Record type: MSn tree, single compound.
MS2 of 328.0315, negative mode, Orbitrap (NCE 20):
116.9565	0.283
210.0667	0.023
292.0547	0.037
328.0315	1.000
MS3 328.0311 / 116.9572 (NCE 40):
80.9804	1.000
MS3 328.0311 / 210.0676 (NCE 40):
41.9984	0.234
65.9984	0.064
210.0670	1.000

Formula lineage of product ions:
C16H11ClN3OS-, minus C12H9N3O gives C4H2ClS-
C16H11ClN3OS-, minus C4H3ClS gives C12H8N3O-
- Ion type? [M-H]-
- Provide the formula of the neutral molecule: C16H12ClN3OS
- Report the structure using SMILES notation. Cc1ccc(-c2ncc(NC(=O)c3ccc(Cl)s3)cn2)cc1
